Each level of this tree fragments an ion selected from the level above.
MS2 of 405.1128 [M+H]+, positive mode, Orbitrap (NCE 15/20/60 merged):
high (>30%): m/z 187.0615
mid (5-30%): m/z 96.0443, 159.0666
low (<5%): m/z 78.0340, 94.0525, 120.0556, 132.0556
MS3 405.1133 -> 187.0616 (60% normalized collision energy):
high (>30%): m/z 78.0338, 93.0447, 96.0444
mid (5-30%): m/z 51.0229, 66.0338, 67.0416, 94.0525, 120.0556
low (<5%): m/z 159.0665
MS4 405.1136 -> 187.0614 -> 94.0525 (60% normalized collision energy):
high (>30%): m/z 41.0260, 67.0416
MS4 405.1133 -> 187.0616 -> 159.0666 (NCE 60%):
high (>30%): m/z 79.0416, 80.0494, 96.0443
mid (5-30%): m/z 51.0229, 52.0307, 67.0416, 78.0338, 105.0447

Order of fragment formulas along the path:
C20H17N6O2S+ -(C11H10N2OS)-> C9H7N4O+ -(CO)-> C8H7N4+
Q: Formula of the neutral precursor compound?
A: C20H16N6O2S
Q: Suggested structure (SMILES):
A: Nc1c(C(=O)Nc2cccc(NC(=O)c3cccs3)c2)cnn1-c1ccccn1
